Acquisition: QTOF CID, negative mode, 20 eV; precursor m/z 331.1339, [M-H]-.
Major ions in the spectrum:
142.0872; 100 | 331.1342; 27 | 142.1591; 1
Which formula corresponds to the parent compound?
C14H24N2O5S
Ion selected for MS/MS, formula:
C14H23N2O5S-
Assign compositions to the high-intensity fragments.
142.0872 C7H12NO2-
Name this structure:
1-{[(1,1-dioxo-1lambda6-thian-2-yl)methyl]carbamoyl}-5-methylpiperidine-3-carboxylic acid
In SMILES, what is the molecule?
CC1CC(C(=O)O)CN(C(=O)NCC2CCCCS2(=O)=O)C1
